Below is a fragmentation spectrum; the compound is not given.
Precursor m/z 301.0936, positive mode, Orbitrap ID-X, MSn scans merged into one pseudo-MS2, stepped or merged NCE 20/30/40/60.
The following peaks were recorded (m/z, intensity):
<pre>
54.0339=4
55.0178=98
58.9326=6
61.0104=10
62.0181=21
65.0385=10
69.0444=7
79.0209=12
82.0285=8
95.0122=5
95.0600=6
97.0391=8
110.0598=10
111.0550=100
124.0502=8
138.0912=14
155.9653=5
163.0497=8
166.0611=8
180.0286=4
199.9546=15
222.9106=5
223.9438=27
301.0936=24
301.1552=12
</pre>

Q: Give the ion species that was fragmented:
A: [M+H]+
Q: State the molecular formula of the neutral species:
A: C14H12N4O4
Q: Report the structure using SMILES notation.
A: O=C(c1cc(-c2ccco2)on1)N1CC(c2nc(C)no2)C1
